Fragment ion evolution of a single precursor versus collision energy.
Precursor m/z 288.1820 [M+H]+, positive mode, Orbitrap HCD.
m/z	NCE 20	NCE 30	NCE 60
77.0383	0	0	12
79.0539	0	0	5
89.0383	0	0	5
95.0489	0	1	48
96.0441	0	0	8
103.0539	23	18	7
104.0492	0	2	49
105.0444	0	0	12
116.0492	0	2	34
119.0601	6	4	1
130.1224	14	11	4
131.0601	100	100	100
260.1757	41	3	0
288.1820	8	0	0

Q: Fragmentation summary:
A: 130.1224 C7H16NO+; 116.0492 C8H6N+; 104.0492 C7H6N+; 95.0489 C6H7O+; 77.0383 C6H5+
Q: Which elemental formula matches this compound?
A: C15H21N5O
Q: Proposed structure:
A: C(=O)(CC(C)CCC)NCc1ccc(-c2nn[nH]n2)cc1
